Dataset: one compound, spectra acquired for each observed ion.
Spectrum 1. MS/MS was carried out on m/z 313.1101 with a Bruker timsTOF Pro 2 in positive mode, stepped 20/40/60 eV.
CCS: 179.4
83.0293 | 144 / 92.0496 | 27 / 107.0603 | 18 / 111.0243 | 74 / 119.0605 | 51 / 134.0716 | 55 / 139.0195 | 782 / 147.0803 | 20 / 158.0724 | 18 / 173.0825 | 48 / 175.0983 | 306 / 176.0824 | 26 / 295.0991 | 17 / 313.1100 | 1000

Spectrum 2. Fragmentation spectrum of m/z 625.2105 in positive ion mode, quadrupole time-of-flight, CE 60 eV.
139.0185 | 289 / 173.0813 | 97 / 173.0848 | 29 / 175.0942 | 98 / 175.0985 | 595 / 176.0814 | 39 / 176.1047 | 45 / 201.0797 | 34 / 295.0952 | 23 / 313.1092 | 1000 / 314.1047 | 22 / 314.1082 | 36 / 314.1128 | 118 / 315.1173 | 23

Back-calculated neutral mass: 312.1028 from 313.1101 as [M+H]+, 312.1016 from 625.2105 as [2M+H]+.
Question: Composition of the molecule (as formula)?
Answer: C16H13FN4O2
Question: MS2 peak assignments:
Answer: from the [M+H]+ precursor, 175.0983 C9H11N4+, 173.0825 C9H9N4+, 139.0195 C7H4FO2+, 111.0243 C6H4FO+, 83.0293 C5H4F+
Question: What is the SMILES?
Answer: Cn1cnc(-c2ccc(NC(=O)c3ccc(O)cc3F)cc2)n1
